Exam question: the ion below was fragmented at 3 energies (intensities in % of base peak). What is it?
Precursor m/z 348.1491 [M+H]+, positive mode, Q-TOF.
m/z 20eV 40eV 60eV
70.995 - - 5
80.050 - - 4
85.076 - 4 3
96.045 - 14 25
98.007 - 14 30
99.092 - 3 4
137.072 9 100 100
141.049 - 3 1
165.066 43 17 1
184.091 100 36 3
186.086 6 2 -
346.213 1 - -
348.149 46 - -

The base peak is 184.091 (C8H14N3S+) when the collision energy is low and 137.072 (C7H9N2O+) when it is high.
Fragment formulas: 184.091 C8H14N3S+; 165.066 C8H9N2O2+; 137.072 C7H9N2O+; 98.007 C4H4NS+; 96.045 C5H6NO+
Write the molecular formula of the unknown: C16H21N5O2S
Best-matching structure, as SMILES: Cc1nc(C)c(CC(=O)N2CCN(Cc3cscn3)CC2)c(=O)[nH]1
